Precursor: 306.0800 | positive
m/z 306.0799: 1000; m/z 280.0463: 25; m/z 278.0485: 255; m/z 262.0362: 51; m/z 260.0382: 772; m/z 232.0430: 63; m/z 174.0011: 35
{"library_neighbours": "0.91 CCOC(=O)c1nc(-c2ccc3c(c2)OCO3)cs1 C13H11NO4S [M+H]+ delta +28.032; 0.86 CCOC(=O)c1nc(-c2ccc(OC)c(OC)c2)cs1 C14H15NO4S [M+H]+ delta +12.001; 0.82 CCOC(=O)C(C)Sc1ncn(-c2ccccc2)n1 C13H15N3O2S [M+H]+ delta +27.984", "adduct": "[M+H]+", "neutral_mass": "305.0722", "candidate_formulas": "C13H9F2N5O2 (+1.0 ppm), C15H15NO4S (+1.8 ppm), C13H17F2NOS2 (+2.5 ppm), C11H15NO9 (-6.4 ppm), C7H14ClF2N5O4 (+8.1 ppm); 52 CHNOPSFCl formulas within 10 ppm", "formula": "C15H15NO4S", "precursor_ion": "C15H16NO4S+", "smiles": "CCOC(=O)c1nc(-c2ccc3c(c2)OCCCO3)cs1", "name": "ethyl 4-(3,4-dihydro-2H-1,5-benzodioxepin-7-yl)-1,3-thiazole-2-carboxylate", "instrument": "Bruker timsTOF Pro 2", "collision_energy": "20 eV", "ccs": "171.3"}
